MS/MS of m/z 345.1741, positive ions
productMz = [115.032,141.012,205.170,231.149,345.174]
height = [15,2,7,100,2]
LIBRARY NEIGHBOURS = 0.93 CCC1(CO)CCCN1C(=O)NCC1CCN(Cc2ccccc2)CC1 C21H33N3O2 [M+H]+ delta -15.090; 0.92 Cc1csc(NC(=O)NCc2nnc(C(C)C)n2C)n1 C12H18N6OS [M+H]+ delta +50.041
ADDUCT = [M+H]+
FORMULA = C18H24N4OS
PRECURSOR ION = C18H25N4OS+
SMILES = Cc1cnc(NC(=O)NC2CCN(CCc3ccccc3)CC2)s1
INSTRUMENT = Orbitrap ID-X
COLLISION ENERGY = NCE 20%
